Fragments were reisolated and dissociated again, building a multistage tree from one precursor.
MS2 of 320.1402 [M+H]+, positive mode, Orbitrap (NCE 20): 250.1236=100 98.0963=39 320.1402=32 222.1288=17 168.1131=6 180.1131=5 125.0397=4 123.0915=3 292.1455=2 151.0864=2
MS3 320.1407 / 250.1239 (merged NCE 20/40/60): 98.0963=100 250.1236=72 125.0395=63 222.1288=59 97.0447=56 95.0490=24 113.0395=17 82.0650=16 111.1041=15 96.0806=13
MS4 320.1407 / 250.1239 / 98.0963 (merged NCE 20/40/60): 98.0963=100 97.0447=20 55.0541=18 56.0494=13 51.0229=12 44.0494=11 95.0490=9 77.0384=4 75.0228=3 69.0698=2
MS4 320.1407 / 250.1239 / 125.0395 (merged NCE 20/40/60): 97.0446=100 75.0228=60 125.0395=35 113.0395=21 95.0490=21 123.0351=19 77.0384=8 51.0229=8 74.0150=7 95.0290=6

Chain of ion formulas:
C16H19FN3O3+, minus C2H2N2O gives C14H17FNO2+, minus C8H5FO2 gives C6H12N+
C16H19FN3O3+, minus C2H2N2O gives C14H17FNO2+, minus C7H11NO gives C7H6FO+
Suggest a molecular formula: C16H18FN3O3. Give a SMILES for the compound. O=C(COc1ccccc1F)N1CCCCCC1c1ncon1.
